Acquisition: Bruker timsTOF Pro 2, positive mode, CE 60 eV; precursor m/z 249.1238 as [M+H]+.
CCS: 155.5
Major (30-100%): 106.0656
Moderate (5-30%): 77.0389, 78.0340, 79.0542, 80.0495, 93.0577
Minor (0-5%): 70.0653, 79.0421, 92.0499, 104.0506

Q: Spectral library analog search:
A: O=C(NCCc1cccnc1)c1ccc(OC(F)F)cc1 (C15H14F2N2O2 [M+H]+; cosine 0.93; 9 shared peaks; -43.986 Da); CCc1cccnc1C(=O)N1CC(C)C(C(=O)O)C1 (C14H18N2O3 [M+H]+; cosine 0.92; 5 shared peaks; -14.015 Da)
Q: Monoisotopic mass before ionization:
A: 248.1161
Q: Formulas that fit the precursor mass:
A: C13H16N2O3 (+1.7 ppm), C8H16F4N2O2 (+7.0 ppm), C13H19ClF2 (+8.8 ppm); 11 CHNOPSFCl formulas within 10 ppm
Q: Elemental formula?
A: C13H16N2O3
Q: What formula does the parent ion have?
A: C13H17N2O3+
Q: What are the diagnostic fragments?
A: 70.0653 = pyrrolinium (proline/pyrrolidine immonium)
Q: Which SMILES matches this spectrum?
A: O=C(O)C1CCCN1C(=O)CCc1ccncc1
